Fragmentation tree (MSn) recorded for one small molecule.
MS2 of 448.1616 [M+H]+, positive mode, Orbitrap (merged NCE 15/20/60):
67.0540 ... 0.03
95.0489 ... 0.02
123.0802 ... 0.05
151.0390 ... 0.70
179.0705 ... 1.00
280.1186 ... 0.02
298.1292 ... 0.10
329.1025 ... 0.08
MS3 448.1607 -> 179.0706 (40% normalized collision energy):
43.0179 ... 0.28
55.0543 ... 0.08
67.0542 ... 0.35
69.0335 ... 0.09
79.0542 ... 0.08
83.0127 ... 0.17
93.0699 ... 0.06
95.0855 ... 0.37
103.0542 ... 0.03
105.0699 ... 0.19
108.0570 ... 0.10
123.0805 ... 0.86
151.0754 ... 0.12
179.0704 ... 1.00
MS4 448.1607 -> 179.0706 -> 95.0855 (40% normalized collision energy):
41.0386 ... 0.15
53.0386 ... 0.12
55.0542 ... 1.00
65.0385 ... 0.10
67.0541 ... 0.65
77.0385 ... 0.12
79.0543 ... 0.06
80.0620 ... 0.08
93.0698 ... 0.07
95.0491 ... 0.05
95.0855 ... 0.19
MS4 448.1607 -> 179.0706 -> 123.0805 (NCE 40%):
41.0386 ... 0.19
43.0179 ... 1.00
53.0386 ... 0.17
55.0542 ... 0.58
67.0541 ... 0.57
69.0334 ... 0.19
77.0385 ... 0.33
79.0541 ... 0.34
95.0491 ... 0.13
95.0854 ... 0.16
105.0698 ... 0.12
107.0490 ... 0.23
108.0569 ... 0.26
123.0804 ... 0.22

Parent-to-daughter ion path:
C22H26NO9+ -(C12H15NO6)-> C10H11O3+ -(C3O3)-> C7H11+
C22H26NO9+ -(C12H15NO6)-> C10H11O3+ -(C2O2)-> C8H11O+
Q: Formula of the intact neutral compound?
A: C22H25NO9
Q: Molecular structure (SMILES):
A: Cc1cc(OC(=O)c2c(C)c(C)c(O)c(C)c2O)cc(O)c1C(=O)NC(C(=O)O)C(C)O
Q: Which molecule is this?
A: 2-[[4-(2,4-dihydroxy-3,5,6-trimethylbenzoyl)oxy-2-hydroxy-6-methylbenzoyl]amino]-3-hydroxybutanoic acid
